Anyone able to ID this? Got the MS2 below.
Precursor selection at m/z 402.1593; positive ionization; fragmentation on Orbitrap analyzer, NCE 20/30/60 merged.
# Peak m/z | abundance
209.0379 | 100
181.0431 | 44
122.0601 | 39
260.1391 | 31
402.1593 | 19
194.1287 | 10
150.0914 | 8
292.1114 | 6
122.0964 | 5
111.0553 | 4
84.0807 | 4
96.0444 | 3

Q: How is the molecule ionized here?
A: [M+H]+
Q: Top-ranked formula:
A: C19H23N5O3S
Q: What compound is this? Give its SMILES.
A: Cc1ccc(OCC2CCN(C(=O)CC3CSc4ncc(C)c(=O)n43)C2)nn1
